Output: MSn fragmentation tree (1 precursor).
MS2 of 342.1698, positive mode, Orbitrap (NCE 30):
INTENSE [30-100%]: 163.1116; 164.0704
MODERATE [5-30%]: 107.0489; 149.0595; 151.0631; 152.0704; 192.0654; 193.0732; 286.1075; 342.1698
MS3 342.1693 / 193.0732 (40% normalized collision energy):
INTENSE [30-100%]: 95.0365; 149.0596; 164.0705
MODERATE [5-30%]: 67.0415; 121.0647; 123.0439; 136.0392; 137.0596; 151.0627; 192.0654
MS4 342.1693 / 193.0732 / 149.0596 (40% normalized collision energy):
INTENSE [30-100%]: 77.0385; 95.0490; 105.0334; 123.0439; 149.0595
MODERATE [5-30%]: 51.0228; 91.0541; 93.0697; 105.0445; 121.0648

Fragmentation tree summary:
C20H24NO4+, minus C10H13O gives C10H11NO3+, minus CH2NO gives C9H9O2+
{"adduct": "[M+H]+", "formula": "C20H23NO4", "smiles": "CCC(C)c1ccc(OCC(=O)Nc2ccc3c(c2)OCCO3)cc1", "name": "2-(4-sec-butylphenoxy)-N-(2,3-dihydro-1,4-benzodioxin-6-yl)acetamide"}
